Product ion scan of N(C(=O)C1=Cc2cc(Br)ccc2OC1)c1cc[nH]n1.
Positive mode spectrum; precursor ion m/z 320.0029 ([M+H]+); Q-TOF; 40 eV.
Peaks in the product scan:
big peaks (30-100%): 110.0354, 114.0468, 132.0573, 192.9655, 208.9605, 236.9550
mid-size peaks (5-30%): 130.0419, 158.0375, 159.0447
